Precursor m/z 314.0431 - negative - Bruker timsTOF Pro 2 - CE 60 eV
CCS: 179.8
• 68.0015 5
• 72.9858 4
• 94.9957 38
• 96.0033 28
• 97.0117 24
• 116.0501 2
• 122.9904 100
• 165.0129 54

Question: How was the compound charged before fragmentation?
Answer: [M-H]-
Question: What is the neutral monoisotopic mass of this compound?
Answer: 315.0500
Question: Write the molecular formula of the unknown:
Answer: C15H13N3OS2
Question: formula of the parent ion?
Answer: C15H12N3OS2-
Question: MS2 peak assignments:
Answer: 122.9904 C6H3OS-, 97.0117 C5H5S-, 96.0033 C5H4S-, 94.9957 C5H3S-
Question: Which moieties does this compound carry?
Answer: amide; benzene ring; thiophene
Question: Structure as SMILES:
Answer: c1cccc(Cc2nnc(NC(=O)Cc3cccs3)s2)c1
Question: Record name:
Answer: N-(5-benzyl-1,3,4-thiadiazol-2-yl)-2-(thiophen-2-yl)acetamide
